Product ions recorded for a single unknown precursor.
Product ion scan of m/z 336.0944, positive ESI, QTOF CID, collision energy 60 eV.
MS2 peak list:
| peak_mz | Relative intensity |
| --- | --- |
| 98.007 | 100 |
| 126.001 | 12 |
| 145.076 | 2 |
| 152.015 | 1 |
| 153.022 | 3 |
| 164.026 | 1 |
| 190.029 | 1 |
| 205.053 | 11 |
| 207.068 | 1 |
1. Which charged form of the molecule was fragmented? [M+H]+
2. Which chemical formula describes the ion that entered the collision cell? C16H19ClN3OS+
3. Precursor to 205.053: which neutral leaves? C5H9NOS
4. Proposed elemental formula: C16H18ClN3OS
5. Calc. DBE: 9
6. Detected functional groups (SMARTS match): amide; aniline nitrogen; benzene ring; piperidine; thiazole; aryl chloride
7. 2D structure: Cc1ncc(C(=O)Nc2cc(Cl)ccc2N2CCCCC2)s1
